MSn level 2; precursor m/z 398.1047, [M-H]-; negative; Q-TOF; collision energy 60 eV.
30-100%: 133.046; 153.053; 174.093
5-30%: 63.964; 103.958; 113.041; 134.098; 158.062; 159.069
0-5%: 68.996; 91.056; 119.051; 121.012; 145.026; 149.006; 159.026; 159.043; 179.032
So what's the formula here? C19H20F3NO3S
Structural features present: amide; benzene ring; trifluoromethyl
Structure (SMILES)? CC(C)c1cccc(NC(=O)CS(=O)(=O)Cc2ccccc2C(F)(F)F)c1
